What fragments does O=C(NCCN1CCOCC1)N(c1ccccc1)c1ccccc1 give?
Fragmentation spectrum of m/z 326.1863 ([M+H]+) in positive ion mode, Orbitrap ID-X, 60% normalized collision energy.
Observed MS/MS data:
+++ over 30%: 168.081 [C12H10N+],196.076 [C13H10NO+],239.118 [C15H15N2O+]
++ 5 to 30%: 114.091 [C6H12NO+],157.097 [C7H13N2O2+],195.092 [C13H11N2+]
+ up to 5%: 65.038 [C5H5+],70.065 [C4H8N+],93.033,111.044,167.073 [C12H9N+]
